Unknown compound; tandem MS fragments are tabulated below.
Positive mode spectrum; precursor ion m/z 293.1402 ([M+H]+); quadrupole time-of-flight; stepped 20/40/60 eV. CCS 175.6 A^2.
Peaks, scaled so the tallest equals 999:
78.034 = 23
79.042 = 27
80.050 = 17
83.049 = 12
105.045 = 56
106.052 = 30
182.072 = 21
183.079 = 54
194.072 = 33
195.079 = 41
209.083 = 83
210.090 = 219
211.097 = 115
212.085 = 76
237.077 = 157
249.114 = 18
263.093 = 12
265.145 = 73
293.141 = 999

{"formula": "C17H16N4O", "smiles": "c12ccc(NC(=O)C3(C)CC3)cc1nc(-c1ccccn1)[nH]2"}
